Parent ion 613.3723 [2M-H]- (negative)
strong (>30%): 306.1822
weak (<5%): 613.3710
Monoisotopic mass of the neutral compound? 307.1896. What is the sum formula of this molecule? C16H25N3O3. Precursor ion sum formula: C32H49N6O6-. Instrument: Bruker timsTOF Pro 2. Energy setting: 20 eV. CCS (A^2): 247.8.
